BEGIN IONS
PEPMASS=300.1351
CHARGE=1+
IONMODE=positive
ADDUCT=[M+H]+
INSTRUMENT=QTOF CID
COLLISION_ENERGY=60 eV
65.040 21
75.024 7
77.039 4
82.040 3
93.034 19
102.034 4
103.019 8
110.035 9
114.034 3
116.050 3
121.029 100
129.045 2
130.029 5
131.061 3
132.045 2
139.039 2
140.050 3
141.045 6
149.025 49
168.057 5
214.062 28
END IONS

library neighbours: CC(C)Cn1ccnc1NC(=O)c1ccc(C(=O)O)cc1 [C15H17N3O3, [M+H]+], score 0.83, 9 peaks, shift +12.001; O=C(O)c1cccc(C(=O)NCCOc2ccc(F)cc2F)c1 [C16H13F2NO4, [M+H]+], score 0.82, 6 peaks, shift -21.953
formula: C16H17N3O3
fragments: 214.062 C11H8N3O2+; 149.025 C8H5O3+; 121.029 C7H5O2+
diagnostic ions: 77.039 = phenyl
smiles: n1(CC2CCC2)nccc1NC(=O)c1cccc(C(=O)O)c1
